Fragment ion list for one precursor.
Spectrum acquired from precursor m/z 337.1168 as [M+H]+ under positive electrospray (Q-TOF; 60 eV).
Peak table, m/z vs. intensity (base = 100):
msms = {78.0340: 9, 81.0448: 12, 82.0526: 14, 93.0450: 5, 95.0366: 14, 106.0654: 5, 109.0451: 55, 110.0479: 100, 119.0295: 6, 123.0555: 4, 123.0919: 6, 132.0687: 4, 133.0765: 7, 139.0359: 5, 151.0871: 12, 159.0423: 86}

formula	C17H15F3N2O2
smiles	CC1CN(C(=O)Cc2ccccc2C(F)(F)F)c2cccnc2O1
